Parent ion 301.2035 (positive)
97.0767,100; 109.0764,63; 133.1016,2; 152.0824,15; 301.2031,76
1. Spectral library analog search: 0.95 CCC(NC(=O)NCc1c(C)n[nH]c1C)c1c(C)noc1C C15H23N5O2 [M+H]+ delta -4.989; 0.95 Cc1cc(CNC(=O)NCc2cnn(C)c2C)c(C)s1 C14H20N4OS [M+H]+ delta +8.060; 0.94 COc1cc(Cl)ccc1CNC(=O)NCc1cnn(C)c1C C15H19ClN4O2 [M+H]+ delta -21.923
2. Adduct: [M+H]+
3. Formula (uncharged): C17H24N4O
4. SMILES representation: Cc1c(CNC(=O)NCc2cccc(C(C)C)c2)cnn1C
5. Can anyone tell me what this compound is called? 3-[(1,5-dimethyl-1H-pyrazol-4-yl)methyl]-1-{[3-(propan-2-yl)phenyl]methyl}urea
6. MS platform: Bruker timsTOF Pro 2
7. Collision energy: 20 eV
